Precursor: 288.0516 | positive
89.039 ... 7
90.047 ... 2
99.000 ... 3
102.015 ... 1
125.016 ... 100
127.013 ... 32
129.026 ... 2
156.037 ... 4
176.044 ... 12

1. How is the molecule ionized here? [M+H]+
2. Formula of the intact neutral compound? C12H9ClF3N3
3. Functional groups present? benzene ring; pyrimidine; trifluoromethyl; aryl chloride
4. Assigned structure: FC(F)(F)c1ccnc(NCc2ccccc2Cl)n1
5. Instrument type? Bruker timsTOF Pro 2
6. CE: 40 eV
7. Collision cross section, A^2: 156.5
